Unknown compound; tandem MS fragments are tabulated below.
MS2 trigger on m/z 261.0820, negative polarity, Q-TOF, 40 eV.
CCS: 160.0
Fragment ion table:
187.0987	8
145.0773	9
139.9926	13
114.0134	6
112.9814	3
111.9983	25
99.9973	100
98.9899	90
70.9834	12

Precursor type [M-H]-; M(neutral) = 261.0820 + 1.0073 = 262.0893 Da.
Searched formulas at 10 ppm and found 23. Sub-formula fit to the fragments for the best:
C12H14N4OS +1.7 ppm, 100%
C9H15FN4O2S -2.7 ppm, 100%
C10H19N2O2PS -4.6 ppm, 100%
Tie-break: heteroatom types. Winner C12H14N4OS (+1.7 ppm, RDBE 8); runner-up C9H15FN4O2S needs more element kinds.
Top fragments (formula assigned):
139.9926 C4H2N3OS-, loss of C8H11N
114.0134 C3H4N3S-, loss of C9H9NO
111.9983 C3H2N3S-, loss of C9H11NO
99.9973 C2H2N3S-, loss of C10H11NO
70.9834 C2HNS-, loss of C10H12N3O
Taken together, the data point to Cc1ccc(C)c(NC(=O)CSc2nnc[nH]2)c1 (C12H14N4OS).
